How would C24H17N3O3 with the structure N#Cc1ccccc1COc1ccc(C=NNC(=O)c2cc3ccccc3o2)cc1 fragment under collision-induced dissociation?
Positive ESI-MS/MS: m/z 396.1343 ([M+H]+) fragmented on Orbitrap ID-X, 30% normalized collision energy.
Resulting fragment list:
strong (>30%): 235.087 [C15H11N2O+] 162.055 [C9H8NO2+] 145.029 [C9H5O2+] 116.050 [C8H6N+]
medium (5-30%): 396.135 [C24H18N3O3+] 280.085 278.093 [C16H12N3O2+] 187.050 [C10H7N2O2+] 180.081 [C13H10N+] 160.040 [C9H6NO2+] 134.060 [C8H8NO+] 119.049 [C8H7O+]
weak (<5%): 207.092 [C14H11N2+] 161.047 [C9H7NO2+] 159.056 [C9H7N2O+] 132.045 [C8H6NO+]
